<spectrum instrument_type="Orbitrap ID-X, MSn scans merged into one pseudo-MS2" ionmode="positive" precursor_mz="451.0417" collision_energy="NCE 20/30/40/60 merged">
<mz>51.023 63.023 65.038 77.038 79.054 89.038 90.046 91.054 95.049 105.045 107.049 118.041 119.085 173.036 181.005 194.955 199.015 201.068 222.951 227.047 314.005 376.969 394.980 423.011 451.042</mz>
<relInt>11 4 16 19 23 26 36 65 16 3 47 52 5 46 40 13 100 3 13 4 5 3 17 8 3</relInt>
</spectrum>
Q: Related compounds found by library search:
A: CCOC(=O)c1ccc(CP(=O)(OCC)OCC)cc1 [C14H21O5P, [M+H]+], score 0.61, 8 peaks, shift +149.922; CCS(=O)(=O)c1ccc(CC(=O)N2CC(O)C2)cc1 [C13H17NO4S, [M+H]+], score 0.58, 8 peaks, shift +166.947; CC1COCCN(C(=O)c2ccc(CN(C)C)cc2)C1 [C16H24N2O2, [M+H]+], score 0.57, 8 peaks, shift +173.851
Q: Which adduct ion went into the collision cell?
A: [M+H]+
Q: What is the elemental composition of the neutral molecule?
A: C19H20BrN2O4P
Q: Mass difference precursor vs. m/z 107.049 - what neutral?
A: C12H14BrN2O3P
Q: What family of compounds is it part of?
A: Benzene and substituted derivatives / Anilides
Q: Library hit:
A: Ibrolipim
Q: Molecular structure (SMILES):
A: CCOP(=O)(Cc1ccc(C(=O)Nc2ccc(Br)cc2C#N)cc1)OCC
